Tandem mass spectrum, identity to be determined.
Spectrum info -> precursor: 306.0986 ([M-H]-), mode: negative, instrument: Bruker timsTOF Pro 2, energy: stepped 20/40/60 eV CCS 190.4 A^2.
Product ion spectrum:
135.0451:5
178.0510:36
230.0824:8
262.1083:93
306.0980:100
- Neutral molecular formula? C15H17NO6
- Best-matching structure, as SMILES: COC1(C(=O)O)CCN(C(=O)c2ccc3c(c2)OCCO3)C1
- What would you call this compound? 1-(2,3-dihydro-1,4-benzodioxine-6-carbonyl)-3-methoxypyrrolidine-3-carboxylic acid
